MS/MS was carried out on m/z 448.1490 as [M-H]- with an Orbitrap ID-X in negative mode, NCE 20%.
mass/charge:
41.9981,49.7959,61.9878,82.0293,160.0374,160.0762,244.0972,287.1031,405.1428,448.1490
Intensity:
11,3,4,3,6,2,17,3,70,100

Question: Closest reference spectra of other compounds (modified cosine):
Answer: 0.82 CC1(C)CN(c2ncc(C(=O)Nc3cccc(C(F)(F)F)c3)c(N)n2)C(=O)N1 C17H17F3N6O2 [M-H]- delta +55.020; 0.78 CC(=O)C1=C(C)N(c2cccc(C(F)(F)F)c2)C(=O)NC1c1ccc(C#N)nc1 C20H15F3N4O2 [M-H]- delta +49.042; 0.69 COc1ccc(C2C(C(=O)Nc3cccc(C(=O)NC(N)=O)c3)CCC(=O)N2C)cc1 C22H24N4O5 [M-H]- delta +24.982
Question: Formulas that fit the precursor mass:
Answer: C22H22F3N3O4 (+0.1 ppm), C18H27ClF2N5O2P (+0.8 ppm), C21H33Cl2NO3S (+1.0 ppm), C33H20FN (-3.8 ppm); 114 CHNOPSFCl formulas within 5 ppm
Question: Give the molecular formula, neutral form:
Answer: C22H22F3N3O4
Question: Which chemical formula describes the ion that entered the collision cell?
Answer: C22H21F3N3O4-
Question: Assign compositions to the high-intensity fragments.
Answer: 405.1428 C21H20F3N2O3-; 244.0972 C14H14NO3-; 160.0374 C7H5F3N-; 41.9981 CNO-
Question: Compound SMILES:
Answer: COCCOc1ccc(C2NC(=O)NC(C)=C2C(=O)Nc2ccccc2C(F)(F)F)cc1
